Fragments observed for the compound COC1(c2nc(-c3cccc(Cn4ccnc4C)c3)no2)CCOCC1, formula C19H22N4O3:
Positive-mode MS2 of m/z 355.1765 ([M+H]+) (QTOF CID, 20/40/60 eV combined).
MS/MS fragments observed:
>30%: 355.177 [C19H23N4O3+] 273.124 [C15H17N2O3+] | 5-30%: 116.050 115.076 [C6H11O2+] 85.065 [C5H9O+] 159.056 [C9H7N2O+] 89.039 [C7H5+] | <5%: 198.103
